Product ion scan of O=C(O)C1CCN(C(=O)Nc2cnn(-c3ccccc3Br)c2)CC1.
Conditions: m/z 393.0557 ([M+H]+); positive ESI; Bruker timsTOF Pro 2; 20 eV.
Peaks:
s 30-100%:
393.057 [C16H18BrN4O3+], 263.977 [C10H7BrN3O+]
m 5-30%:
156.066 [C7H10NO3+], 130.087 [C6H12NO2+]
w 0-5%:
237.998 [C9H9BrN3+], 112.077 [C6H10NO+]
Ion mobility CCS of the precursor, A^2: 190.3
